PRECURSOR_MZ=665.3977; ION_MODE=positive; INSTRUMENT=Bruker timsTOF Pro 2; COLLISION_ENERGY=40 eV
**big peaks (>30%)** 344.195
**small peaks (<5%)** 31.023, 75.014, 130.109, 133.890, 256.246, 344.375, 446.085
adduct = [2M+Na]+
formula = C17H27N3O3
precursor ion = C34H54N6NaO6+
